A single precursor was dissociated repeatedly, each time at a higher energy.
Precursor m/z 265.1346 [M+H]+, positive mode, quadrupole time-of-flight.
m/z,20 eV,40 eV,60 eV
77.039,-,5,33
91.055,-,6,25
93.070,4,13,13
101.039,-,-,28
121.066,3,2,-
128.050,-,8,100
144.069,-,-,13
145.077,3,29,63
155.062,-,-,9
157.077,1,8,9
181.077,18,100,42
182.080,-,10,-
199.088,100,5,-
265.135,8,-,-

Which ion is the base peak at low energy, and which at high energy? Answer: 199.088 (C12H11N2O+) and 128.050 (C9H6N+), respectively.
{"fragments": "199.088 C12H11N2O+, 181.077 C12H9N2+, 145.077 C9H9N2+, 144.069 C9H8N2+, 128.050 C9H6N+, 101.039 C8H5+, 93.070 C7H9+, 91.055 C7H7+", "formula": "C17H16N2O", "smiles": "O=C(Nc1cccc2cccnc12)C1CC2C=CC1C2"}
